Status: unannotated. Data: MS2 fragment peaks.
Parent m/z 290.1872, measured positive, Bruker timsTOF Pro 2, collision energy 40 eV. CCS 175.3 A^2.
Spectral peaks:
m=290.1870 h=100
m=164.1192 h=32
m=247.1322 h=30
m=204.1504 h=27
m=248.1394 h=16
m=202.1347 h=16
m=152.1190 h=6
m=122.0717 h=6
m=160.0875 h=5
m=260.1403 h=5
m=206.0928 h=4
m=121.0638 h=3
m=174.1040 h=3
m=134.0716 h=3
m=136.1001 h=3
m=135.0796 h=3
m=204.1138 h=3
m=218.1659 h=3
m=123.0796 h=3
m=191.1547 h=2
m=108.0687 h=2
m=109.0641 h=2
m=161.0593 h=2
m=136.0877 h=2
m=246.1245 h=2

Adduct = [M+H]+
Formula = C16H23N3O2
Smiles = CCCCc1cc(N2CC(C(=O)O)C(C3CC3)C2)ncn1
